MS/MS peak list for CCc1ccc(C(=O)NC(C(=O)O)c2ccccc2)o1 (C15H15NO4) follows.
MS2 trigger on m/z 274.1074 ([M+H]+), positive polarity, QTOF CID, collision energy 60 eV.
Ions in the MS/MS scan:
65.039[13] / 67.056[12] / 77.038[20] / 79.056[13] / 108.021[4] / 123.046[100]
Ion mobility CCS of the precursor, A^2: 161.2
